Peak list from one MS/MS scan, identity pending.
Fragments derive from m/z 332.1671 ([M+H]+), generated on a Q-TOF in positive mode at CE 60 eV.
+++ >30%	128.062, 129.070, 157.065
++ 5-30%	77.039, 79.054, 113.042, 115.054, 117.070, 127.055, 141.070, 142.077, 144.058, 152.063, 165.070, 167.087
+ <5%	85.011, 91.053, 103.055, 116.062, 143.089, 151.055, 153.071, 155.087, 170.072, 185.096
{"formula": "C19H25NO2S", "smiles": "C1(C(=O)NCC2(O)CCSCC2)CC12CCCc1ccccc12"}
